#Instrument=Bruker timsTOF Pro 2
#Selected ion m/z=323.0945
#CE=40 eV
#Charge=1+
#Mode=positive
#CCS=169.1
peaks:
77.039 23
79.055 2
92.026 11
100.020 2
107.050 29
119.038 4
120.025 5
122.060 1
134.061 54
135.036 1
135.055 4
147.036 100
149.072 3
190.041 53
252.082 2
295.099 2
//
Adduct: [M+H]+
Diagnostic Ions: 77.039 = phenyl
Formula: C17H11FN4O2
Rdbe: 14
Smiles: c1cc(OC)ccc1-c1nn2cnc3cc(F)ccc3c2nc1=O
